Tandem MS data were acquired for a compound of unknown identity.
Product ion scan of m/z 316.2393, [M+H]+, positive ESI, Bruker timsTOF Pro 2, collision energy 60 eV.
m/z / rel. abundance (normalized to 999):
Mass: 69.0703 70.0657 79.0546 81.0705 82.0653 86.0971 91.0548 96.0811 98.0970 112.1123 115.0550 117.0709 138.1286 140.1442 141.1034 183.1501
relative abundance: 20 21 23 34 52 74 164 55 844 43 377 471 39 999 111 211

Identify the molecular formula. C19H29N3O. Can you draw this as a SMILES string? CCCN1CCC(CNC(=O)NC2Cc3ccccc3C2)CC1.
